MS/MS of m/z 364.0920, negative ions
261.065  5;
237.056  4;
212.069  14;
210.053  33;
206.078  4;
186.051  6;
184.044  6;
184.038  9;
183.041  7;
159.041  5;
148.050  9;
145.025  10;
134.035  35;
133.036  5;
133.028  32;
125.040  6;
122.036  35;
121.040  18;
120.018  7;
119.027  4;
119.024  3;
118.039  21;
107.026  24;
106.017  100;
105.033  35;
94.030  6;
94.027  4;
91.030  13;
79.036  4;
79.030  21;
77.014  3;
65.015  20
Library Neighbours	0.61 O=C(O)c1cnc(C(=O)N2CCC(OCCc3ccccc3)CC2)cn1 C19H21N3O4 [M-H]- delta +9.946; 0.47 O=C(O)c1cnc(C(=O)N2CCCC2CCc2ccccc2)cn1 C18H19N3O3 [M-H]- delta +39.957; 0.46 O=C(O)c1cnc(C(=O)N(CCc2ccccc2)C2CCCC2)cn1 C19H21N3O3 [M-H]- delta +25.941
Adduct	[M-H]-
Formula	C17H14F3N3O3
Precursor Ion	C17H13F3N3O3-
Fragments	212.069 C11H9F3N-, 210.053 C11H7F3N-, 134.035 C6H4N3O-, 122.036 C5H4N3O-, 118.039 C6H4N3-, 106.017 C5H2N2O-, 91.030 C5H3N2-, 79.030 C4H3N2-
Groups	carboxylic acid; amide; benzene ring; pyrrolidine; trifluoromethyl
Smiles	O=C(O)c1cnc(C(=O)N2CCC(c3cccc(C(F)(F)F)c3)C2)cn1
Instrument	Bruker timsTOF Pro 2
Collision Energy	60 eV
Ccs	196.2
